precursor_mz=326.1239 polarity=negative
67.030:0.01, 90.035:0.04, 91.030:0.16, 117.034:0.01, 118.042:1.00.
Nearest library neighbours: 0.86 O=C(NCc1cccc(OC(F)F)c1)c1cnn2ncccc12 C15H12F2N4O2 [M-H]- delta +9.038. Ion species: [M-H]-. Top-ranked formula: C14H16F3N5O. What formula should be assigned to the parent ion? C14H15F3N5O-. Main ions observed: 118.042 C6H4N3-. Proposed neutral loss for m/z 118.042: C8H11F3N2O. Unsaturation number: 8. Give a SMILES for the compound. O=C(NC1CCN(CC(F)(F)F)CC1)c1cnn2ccncc12. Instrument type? Bruker timsTOF Pro 2. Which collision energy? 60 eV. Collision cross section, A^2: 174.8.
